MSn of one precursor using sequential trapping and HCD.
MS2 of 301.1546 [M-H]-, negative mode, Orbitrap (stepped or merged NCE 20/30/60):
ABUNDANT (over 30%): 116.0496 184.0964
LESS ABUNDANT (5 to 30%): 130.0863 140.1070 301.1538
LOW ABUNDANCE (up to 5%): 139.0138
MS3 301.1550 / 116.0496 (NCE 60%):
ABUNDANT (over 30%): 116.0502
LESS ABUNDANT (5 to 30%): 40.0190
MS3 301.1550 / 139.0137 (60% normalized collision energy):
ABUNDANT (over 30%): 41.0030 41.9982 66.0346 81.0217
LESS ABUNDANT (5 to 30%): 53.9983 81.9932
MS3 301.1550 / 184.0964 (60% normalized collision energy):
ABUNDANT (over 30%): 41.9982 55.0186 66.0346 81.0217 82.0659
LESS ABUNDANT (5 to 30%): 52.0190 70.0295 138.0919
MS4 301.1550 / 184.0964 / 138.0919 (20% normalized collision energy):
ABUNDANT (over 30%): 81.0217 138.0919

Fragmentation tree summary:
C17H21N2O3-, minus C9H15NO3 gives C8H6N-
Q: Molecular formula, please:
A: C17H22N2O3
Q: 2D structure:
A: CC(C)CC(NC(=O)CCn1ccc2ccccc21)C(=O)O
